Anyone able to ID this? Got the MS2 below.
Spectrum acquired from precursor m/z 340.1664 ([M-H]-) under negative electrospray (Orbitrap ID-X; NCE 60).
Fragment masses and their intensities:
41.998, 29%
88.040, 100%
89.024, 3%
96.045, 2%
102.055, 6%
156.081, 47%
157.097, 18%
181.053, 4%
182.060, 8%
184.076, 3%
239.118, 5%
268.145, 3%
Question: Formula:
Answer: C19H23N3O3
Question: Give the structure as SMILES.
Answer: C(=O)(COC)N1CCN(C(=O)c2c[nH]cc2Cc2ccccc2)CC1
